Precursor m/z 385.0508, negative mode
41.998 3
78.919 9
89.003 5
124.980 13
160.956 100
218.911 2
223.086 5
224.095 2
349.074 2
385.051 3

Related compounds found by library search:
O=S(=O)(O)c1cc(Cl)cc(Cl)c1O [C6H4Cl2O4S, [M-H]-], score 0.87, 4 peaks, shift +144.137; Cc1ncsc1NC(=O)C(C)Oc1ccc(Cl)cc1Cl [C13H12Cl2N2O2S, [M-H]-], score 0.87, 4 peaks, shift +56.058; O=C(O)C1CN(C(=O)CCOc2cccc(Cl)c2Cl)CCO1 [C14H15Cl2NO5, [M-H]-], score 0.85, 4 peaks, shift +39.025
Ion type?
[M-H]-
Possible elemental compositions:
C14H17ClF2O8 (+0.2 ppm), C12H17Cl2F5N2O2 (-1.7 ppm), C20H16Cl2N2O2 (-2.1 ppm), C12H20F5O2PS2 (+4.7 ppm); 112 CHNOPSFCl formulas within 5 ppm
Give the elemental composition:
C20H16Cl2N2O2
Which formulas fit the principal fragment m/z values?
223.086 C14H11N2O-; 160.956 C6H3Cl2O-; 124.980 C6H2ClO-; 89.003 C6HO-; 41.998 CNO-
Name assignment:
4-[(2,5-dichlorophenoxy)methyl]-N-(pyridin-2-ylmethyl)benzamide
Elucidated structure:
c1(C(=O)NCc2ccccn2)ccc(COc2cc(Cl)ccc2Cl)cc1
Which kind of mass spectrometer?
Orbitrap ID-X, MSn scans merged into one pseudo-MS2
Energy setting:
merged NCE 20/30/40/60
